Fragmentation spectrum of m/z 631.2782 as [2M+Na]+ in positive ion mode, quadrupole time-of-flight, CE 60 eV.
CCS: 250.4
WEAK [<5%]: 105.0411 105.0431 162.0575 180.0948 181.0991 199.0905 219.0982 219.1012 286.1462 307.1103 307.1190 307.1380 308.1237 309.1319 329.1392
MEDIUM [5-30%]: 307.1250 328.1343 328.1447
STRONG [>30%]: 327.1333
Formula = C14H17FN6O
Groups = amide; pyrrolidine; imidazole
Name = N-{[(2S,4S)-4-fluoro-1-(pyridazin-3-yl)pyrrolidin-2-yl]methyl}-2-methyl-1H-imidazole-4-carboxamide
Smiles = Cc1nc(C(=O)NCC2CC(F)CN2c2cccnn2)c[nH]1
